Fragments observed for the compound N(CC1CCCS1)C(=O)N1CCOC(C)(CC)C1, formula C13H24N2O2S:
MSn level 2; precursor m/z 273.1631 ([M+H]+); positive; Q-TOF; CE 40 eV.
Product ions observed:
67.0552 (I=2) <C5H7+>
70.0292 (I=13) <C3H4NO+>
87.0813 (I=10) <C5H11O+>
88.0399 (I=5) <C3H6NO2+>
101.0425 (I=100) <C5H9S+>
128.1075 (I=6) <C7H14NO+>
130.1232 (I=26) <C7H16NO+>
156.1025 (I=6) <C8H14NO2+>
CCS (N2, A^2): 163.2
